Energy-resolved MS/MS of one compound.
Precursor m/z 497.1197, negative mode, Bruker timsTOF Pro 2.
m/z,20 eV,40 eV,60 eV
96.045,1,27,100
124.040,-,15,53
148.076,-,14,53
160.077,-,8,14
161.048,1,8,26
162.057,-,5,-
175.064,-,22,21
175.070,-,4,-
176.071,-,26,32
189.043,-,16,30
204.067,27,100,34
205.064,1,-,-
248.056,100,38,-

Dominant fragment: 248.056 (C12H10NO5-) at low energy, 96.045 (C5H6NO-) at high energy.
- Selected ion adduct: [2M-H]-
- Assigned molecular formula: C12H11NO5
- Tentative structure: Cc1occc1C(=O)NCc1ccc(C(=O)O)o1
